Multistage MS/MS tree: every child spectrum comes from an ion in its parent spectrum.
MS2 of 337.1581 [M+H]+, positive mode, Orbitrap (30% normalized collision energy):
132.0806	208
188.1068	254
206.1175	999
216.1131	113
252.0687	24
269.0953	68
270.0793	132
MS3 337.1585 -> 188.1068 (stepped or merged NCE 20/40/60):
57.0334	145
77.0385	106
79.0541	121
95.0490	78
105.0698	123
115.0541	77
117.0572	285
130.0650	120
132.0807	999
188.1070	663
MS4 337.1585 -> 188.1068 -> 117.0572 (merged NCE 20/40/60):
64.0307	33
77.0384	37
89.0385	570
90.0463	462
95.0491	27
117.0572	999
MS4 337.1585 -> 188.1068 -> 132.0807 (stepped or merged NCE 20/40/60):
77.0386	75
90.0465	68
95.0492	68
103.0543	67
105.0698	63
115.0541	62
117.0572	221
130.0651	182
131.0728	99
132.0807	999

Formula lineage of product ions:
C17H25N2O3S+ -(C5H11NO2S)-> C12H14NO+ -(C3H4O)-> C9H10N+
- Formula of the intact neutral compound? C17H24N2O3S
- Structure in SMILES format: CCC(=O)N1CCc2cc(C)c(S(=O)(=O)NC3CCCC3)cc21
- Any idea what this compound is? N-CYCLOPENTYL-5-METHYL-1-PROPANOYL-2,3-DIHYDRO-1H-INDOLE-6-SULFONAMIDE
